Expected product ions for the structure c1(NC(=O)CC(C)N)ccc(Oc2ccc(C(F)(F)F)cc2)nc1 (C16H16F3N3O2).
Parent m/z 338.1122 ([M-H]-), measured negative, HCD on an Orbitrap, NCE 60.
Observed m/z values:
41.9979 / 3 (CNO-); 107.0242 / 2 (C5H3N2O-); 108.0320 / 100 (C5H4N2O-); 135.0190 / 19 (C6H3N2O2-); 135.0552 / 3 (C7H7N2O-); 145.0260 / 5 (C7H4F3-); 161.0208 / 14; 206.0406 / 5; 210.0522 / 2 (C11H7F3N-); 226.0470 / 11; 233.0516 / 2; 253.0579 / 14
